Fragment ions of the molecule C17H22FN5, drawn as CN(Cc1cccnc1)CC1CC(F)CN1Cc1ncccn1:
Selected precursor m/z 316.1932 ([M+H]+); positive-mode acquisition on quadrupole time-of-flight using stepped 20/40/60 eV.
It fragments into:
peak_mz & Relative intensity \\
194.110 & 100 \\
107.061 & 22 \\
316.194 & 16 \\
174.104 & 14 \\
80.050 & 9 \\
94.062 & 7 \\
95.061 & 3 \\
